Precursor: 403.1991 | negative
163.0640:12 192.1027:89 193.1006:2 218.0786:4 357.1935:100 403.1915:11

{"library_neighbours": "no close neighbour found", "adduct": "[M+HCOO]-", "candidate_formulas": "C19H26N4O3 (+1.1 ppm), C12H23FN10O2 (+5.4 ppm), C17H25F3N4O (+8.0 ppm); 45 CHNOPSFCl formulas within 10 ppm", "formula": "C19H26N4O3", "neutral_losses": "CH2O2 (formic acid from the adduct) to 357.1935", "smiles": "CCOc1ccc2c(c1)C(NC(=O)NCc1c(C)nn(C)c1C)CCO2", "instrument": "Bruker timsTOF Pro 2", "collision_energy": "20 eV", "ccs": "205.9"}
